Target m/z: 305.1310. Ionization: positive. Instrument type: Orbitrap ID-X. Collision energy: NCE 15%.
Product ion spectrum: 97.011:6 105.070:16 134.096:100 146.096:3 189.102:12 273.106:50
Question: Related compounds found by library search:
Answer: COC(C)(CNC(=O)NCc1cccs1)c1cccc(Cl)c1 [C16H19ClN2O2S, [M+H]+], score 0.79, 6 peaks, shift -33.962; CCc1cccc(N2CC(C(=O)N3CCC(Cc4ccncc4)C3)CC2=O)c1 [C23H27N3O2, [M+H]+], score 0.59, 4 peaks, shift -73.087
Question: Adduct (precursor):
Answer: [M+H]+
Question: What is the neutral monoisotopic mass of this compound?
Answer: 304.1245
Question: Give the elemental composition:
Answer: C16H20N2O2S
Question: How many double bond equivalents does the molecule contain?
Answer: 8
Question: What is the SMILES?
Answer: COC(CNC(=O)NCc1cccs1)c1ccccc1C
